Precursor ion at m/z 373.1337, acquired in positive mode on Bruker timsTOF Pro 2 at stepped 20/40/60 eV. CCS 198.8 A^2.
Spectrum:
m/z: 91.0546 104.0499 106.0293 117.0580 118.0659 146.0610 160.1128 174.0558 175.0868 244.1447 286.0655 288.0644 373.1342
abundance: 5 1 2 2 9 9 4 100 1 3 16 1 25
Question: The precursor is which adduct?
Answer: [M+H]+
Question: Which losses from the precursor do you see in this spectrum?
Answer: C4H9NO (morpholine) to 286.0655
Question: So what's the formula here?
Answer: C18H20N4O3S
Question: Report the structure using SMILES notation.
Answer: O=C1CCc2cc(C(=O)Nc3nc(CN4CCOCC4)cs3)ccc2N1
Question: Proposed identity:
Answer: N-{4-[(morpholin-4-yl)methyl]-1,3-thiazol-2-yl}-2-oxo-1,2,3,4-tetrahydroquinoline-6-carboxamide
